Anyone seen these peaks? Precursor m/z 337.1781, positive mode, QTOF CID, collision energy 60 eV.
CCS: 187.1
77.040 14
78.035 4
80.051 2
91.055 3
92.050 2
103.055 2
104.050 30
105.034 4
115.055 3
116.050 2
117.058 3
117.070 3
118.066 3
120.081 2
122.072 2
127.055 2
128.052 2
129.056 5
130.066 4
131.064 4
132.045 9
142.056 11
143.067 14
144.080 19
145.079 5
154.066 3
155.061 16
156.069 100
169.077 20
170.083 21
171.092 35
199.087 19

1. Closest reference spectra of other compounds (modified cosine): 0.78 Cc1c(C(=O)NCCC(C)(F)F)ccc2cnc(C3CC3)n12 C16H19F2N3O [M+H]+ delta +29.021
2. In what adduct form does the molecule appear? [M+H]+
3. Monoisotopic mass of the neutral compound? 336.1699
4. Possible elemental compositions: C20H23F3O (+2.2 ppm), C18H20N6O (+2.9 ppm), C18H28N2S2 (+4.3 ppm), C15H24N6OS (-7.2 ppm); 39 CHNOPSFCl formulas within 10 ppm
5. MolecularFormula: C18H20N6O
6. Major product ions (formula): 199.087 C12H11N2O+, 171.092 C11H11N2+, 170.083 C11H10N2+, 169.077 C11H9N2+, 156.069 C10H8N2+, 155.061 C10H7N2+, 129.056 C9H7N+, 78.035 C5H4N+
7. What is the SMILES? Cc1c(C(=O)NC2(c3nnc[nH]3)CCC2)ccc2cnc(C3CC3)n12
